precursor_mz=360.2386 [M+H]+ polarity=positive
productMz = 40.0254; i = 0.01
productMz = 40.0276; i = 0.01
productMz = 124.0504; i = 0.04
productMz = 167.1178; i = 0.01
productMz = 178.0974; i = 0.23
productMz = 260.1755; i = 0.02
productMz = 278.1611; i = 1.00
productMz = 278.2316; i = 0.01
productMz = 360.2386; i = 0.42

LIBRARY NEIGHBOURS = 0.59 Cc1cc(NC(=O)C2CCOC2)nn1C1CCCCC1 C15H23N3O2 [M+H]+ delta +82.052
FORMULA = C19H29N5O2
FRAGMENTS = 278.1611 C13H20N5O2+; 178.0974 C9H12N3O+; 124.0504 C5H6N3O+
SMILES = O=C1NCCCN1C1CCN(c2cncc(OC3CCCCC3)n2)CC1
INSTRUMENT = Orbitrap ID-X
COLLISION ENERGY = NCE 20%
